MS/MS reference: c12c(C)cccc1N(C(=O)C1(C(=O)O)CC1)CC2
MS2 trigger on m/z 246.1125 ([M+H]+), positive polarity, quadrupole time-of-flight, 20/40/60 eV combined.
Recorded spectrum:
         ProductMz Relative intensity
           91.0543                  5
           95.0132                 26
          105.0708                  5
          113.0236                 65
          115.0546                 15
          117.0576                 13
          119.0737                 15
          132.0811                 14
          134.0971                 87
          142.0658                 17
          160.0762                 31
          167.0739                  4
          200.1076                  5
          212.0710                  4
          228.1028                100
          246.1128                 12
Ion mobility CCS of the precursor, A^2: 153.1
